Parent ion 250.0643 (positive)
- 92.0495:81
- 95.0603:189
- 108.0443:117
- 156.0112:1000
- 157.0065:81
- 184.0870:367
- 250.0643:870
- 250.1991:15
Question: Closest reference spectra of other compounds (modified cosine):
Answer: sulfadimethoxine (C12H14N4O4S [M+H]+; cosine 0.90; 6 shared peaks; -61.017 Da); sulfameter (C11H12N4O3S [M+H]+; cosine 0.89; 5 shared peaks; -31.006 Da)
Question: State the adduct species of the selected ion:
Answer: [M+H]+
Question: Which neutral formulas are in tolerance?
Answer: C11H11N3O2S (-0.7 ppm), C5H10F3N3O5 (-0.9 ppm), C6H12ClN7S (+2.7 ppm), C7H14ClF2NO4 (-3.7 ppm); 15 CHNOPSFCl formulas within 5 ppm
Question: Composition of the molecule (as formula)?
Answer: C11H11N3O2S
Question: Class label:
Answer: Benzene and substituted derivatives / Benzenesulfonamides
Question: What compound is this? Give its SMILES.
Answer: Nc1ccc(S(=O)(=O)Nc2ccccn2)cc1
Question: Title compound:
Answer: sulfapyridine
Question: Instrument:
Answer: Orbitrap ID-X
Question: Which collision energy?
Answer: 20% (normalized)
